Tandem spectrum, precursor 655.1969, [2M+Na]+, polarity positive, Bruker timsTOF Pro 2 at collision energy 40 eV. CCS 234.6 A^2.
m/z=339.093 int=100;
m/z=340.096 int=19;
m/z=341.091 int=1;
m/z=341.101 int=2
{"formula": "C14H15F3N2O3"}
